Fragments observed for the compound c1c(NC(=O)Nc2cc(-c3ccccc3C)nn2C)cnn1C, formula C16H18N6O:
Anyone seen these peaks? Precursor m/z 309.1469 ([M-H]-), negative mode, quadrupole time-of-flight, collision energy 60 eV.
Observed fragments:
116.049 (4), 140.053 (4, C10H6N-), 142.069 (4, C10H8N-), 157.077 (2), 171.080 (100), 182.073 (13), 184.089 (34), 186.102 (4)
